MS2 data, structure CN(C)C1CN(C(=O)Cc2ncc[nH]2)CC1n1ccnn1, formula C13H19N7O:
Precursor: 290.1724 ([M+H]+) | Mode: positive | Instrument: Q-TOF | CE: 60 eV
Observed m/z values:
**major, above 30% of base peak** 81.0457 [C4H5N2+] / 97.0768 [C5H9N2+] / 109.0404 [C5H5N2O+]
**moderate, 5-30%** 82.0659 [C5H8N+] / 83.0610 [C4H7N2+] / 95.0622 [C5H7N2+] / 96.0692 [C5H8N2+] / 111.0918 [C6H11N2+] / 112.1005 [C6H12N2+]
**minor, below 5%** 84.0822 [C5H10N+] / 94.0652 [C6H8N+] / 96.0821 [C6H10N+]
Ion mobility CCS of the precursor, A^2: 162.3
